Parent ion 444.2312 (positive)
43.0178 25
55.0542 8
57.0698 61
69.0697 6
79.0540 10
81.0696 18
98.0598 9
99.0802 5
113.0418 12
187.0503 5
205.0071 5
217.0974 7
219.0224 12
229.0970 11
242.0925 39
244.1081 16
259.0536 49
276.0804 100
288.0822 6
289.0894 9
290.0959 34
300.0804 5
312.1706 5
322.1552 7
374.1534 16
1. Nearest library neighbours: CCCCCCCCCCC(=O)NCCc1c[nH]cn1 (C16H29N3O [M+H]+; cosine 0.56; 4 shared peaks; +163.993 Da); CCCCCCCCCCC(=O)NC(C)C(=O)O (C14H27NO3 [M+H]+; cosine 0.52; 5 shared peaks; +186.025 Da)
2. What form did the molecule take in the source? [M+H]+
3. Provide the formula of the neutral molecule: C24H33N3O3S
4. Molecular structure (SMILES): CCCCCn1c(SCC(=O)C(C)(C)C)nc2cc(C(=O)N3CCCC3)ccc2c1=O
5. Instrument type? Orbitrap ID-X
6. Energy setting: NCE 60%
